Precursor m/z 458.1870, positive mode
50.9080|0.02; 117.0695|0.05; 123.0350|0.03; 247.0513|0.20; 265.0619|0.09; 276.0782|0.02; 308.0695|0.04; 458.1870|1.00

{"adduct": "[M+H]+", "candidate_formulas": "C19H34ClFNO6P (+0.2 ppm), C27H24FN3O3 (-1.0 ppm), C21H32ClN3O4S (-1.1 ppm), C14H26ClF6N7O (+1.2 ppm), C14H28F5N5O4S (+3.3 ppm); 100 CHNOPSFCl formulas within 5 ppm", "formula": "C27H24FN3O3", "fragments": "265.0619 C15H9N2O3+, 247.0513 C12H8FN2O3+, 117.0695 C9H9+", "smiles": "COc1cc(=O)n(-c2ccc(F)cc2)nc1C(=O)NCCC(c1ccccc1)c1ccccc1", "instrument": "Orbitrap ID-X", "collision_energy": "NCE 20"}
